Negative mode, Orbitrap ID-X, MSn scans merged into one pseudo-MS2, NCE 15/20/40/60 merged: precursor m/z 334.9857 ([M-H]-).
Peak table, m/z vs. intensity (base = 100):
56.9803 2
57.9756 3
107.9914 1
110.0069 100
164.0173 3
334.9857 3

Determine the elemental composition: C14H13BrN2OS
Product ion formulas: 164.0173 C8H6NOS-, 110.0069 C5H4NS-
Proposed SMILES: c1(Br)ccc(NC(=O)CCSc2ccccn2)cc1
